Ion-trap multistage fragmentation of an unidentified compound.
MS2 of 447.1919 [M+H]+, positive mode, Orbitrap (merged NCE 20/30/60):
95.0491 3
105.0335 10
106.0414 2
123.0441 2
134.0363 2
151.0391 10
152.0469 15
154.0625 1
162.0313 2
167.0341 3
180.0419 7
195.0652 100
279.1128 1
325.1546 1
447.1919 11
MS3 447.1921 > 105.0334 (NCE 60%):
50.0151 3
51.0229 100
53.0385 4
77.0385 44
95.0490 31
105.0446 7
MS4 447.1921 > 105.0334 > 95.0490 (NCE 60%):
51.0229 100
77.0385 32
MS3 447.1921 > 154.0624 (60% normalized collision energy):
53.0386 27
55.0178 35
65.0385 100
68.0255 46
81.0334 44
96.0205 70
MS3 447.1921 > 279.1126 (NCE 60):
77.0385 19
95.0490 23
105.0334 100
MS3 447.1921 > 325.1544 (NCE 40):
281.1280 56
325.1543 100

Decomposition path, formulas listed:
C26H27N2O5+ -(C19H22N2O4)-> C7H5O+
C26H27N2O5+ -(C18H17N2O2)-> C8H10O3+
C26H27N2O5+ -(C9H12O3)-> C17H15N2O2+
C26H27N2O5+ -(C7H6O2)-> C19H21N2O3+
- Chemical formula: C26H26N2O5
- Any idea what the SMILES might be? C(=O)(c1ccccc1)N1CCc2ccc(NC(=O)c3ccc(OC)c(OC)c3OC)cc2C1
